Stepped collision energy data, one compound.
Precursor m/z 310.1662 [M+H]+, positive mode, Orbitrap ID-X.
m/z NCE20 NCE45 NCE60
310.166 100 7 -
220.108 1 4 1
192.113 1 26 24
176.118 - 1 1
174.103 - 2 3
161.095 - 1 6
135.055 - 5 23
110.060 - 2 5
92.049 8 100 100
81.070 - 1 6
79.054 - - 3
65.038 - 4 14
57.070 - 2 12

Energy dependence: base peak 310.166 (C17H20N5O+) at low CE -> 92.049 (C6H6N+) at high CE.
Formula: C17H19N5O
Smiles: CC(C)(C)c1cc(C(=O)NCc2cccnc2)nc2ccnn12
Name: 7-TERT-BUTYL-N-[(PYRIDIN-3-YL)METHYL]PYRAZOLO[1,5-A]PYRIMIDINE-5-CARBOXAMIDE
